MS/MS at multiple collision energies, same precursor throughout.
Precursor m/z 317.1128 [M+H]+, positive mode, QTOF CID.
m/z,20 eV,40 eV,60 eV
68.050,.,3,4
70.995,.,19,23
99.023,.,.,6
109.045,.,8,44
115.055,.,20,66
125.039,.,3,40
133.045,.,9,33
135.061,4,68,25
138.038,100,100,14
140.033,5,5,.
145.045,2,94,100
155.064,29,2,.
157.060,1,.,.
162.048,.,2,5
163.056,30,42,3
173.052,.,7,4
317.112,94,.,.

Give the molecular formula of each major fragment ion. 163.056 C10H8FO+; 145.045 C10H6F+; 135.061 C9H8F+; 133.045 C9H6F+; 125.039 C10H5+; 115.055 C9H7+; 109.045 C7H6F+. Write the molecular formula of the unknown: C17H17FN2OS. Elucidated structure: O=C(NCc1csc(C2CC2)n1)C1CC1c1ccccc1F.
